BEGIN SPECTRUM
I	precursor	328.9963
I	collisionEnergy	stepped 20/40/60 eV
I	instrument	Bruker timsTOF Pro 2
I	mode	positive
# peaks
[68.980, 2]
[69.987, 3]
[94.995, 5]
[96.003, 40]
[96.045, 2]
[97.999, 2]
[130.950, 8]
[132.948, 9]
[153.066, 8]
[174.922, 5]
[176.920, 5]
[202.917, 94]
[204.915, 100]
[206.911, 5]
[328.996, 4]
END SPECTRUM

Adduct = [M+H]+
Formula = C12H13BrN2O2S
Smiles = Cc1cc(CN(C)C(=O)c2cc(Br)c(C)s2)no1
